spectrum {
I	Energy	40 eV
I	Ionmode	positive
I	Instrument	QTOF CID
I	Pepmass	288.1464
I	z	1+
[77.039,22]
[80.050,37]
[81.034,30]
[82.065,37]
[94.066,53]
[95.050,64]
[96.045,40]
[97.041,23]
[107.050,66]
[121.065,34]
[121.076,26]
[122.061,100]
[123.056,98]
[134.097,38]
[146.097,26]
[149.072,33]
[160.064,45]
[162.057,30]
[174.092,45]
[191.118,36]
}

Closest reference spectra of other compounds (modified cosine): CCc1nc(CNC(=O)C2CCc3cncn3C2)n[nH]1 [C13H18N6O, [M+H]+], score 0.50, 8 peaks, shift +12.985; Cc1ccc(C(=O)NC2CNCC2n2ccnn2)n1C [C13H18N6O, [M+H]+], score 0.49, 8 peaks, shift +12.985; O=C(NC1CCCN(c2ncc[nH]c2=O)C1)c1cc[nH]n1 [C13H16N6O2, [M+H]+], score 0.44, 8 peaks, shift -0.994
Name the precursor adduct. [M+H]+
Monoisotopic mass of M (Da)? 287.1382
What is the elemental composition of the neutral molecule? C14H17N5O2
Which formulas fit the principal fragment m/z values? 174.092 C11H12NO+, 123.056 C6H7N2O+, 122.061 C7H8NO+, 107.050 C7H7O+, 94.066 C6H8N+
Give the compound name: rac-(1R,5S)-3-{5-[(1H-1,2,3-triazol-1-yl)methyl]furan-2-carbonyl}-3-azabicyclo[3.2.0]heptan-1-amine
SMILES: NC12CCC1CN(C(=O)c1ccc(Cn3ccnn3)o1)C2
